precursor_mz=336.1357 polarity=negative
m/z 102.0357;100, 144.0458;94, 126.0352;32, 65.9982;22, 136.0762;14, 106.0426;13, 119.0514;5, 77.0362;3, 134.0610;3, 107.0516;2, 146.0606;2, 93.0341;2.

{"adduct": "[M-H]-", "candidate_formulas": "C19H19N3O3 (+1.0 ppm), C11H23N5O5S (+2.9 ppm), C15H15N9O (+9.0 ppm), C16H29Cl2NS (+9.5 ppm); 50 CHNOPSFCl formulas within 10 ppm", "formula": "C19H19N3O3", "precursor_ion": "C19H18N3O3-", "fragments": "144.0458 C9H6NO-, 126.0352 C9H4N-, 65.9982 C3NO-", "smiles": "O=C(NCCc1ccc(O)cc1)NCc1cc(-c2ccccc2)on1", "name": "1-[2-(4-hydroxyphenyl)ethyl]-3-[(5-phenyl-1,2-oxazol-3-yl)methyl]urea", "instrument": "Bruker timsTOF Pro 2", "collision_energy": "60 eV", "ccs": "186.4"}
